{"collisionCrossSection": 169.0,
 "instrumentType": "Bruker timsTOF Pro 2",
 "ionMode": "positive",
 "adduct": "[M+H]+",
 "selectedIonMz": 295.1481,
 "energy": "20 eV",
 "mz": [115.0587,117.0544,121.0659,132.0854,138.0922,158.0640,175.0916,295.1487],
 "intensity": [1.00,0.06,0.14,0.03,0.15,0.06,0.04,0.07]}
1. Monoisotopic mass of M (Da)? 294.1402
2. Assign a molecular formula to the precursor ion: C15H23N2O2S+
3. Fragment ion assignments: 175.0916 C7H15N2OS+, 158.0640 C7H12NOS+, 138.0922 C8H12NO+, 121.0659 C8H9O+, 115.0587 C6H11S+
4. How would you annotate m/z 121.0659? C8H9O+
5. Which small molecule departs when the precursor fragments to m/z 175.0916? C8H8O
6. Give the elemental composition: C15H22N2O2S
7. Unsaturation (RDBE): 6
8. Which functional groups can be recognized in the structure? alcohol, urea, thioether, benzene ring
9. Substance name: 1-[(1S)-2-hydroxy-1-phenylethyl]-3-[(2-methylthiolan-2-yl)methyl]urea
10. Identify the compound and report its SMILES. CC1(CNC(=O)NC(CO)c2ccccc2)CCCS1
